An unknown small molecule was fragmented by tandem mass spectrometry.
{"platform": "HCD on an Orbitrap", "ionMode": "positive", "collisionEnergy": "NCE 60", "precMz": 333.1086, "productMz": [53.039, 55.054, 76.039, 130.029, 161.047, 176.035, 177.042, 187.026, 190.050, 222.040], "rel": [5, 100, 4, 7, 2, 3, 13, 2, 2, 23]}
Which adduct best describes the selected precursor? [M+H]+. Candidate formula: C16H16N2O6. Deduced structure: N(CC(=O)O)C(=O)c1c(O)c2ccccc2n(OCC2CC2)c1=O. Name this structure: Desidustat.
